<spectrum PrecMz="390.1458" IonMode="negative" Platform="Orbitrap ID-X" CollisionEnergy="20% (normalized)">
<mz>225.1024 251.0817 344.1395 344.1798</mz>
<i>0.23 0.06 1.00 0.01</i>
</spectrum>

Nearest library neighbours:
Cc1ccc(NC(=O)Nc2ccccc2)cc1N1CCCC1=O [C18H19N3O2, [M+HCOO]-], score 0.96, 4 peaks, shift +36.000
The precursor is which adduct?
[M+HCOO]-
Monoisotopic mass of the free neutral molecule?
345.1477
Assigned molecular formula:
C21H19N3O2
Major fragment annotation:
344.1395 C21H18N3O2-; 251.0817 C15H11N2O2-; 225.1024 C14H13N2O-
Best-matching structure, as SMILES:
c1(NC(=O)Nc2ccc(NC(=O)c3ccccc3)c(C)c2)ccccc1
